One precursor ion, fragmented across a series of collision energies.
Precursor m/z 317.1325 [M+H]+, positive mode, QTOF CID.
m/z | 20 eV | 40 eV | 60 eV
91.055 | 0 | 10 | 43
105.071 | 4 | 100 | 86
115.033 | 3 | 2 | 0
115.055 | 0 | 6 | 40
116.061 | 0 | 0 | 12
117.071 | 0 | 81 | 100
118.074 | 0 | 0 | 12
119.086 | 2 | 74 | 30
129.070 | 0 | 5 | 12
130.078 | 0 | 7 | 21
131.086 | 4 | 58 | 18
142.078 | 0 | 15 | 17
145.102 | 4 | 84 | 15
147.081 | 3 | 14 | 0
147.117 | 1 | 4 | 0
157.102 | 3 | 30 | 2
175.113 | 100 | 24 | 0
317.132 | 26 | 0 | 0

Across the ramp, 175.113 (C12H15O+) is the base peak at the low end and 117.071 (C9H9+) at the high end.
Fragments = 175.113 C12H15O+; 157.102 C12H13+; 147.081 C10H11O+; 145.102 C11H13+; 142.078 C11H10+; 131.086 C10H11+; 130.078 C10H10+; 129.070 C10H9+
Formula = C17H20N2O2S
Smiles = Cc1ccc(C2(C(=O)NCc3nccs3)CCOCC2)cc1
